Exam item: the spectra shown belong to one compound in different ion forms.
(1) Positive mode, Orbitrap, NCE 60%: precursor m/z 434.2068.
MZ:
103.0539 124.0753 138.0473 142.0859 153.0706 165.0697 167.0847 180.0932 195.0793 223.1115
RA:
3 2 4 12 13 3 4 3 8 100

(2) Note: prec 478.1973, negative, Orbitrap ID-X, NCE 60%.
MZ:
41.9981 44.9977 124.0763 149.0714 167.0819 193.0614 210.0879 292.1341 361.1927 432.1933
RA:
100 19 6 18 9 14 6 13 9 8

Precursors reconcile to 433.1995 from 434.2068 as [M+H]+; 433.1991 from 478.1973 as [M+HCOO]-.
From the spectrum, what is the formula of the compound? C25H27N3O4. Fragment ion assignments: from the [M+H]+ precursor, 223.1115 C16H15O+, 195.0793 C14H11O+, 167.0847 C13H11+, 142.0859 C7H12NO2+. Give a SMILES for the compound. c1cc(CNC(=O)C2CCC3(CC2)NC(=O)NC3=O)ccc1-c1ccc2c(c1)CC(C)O2.
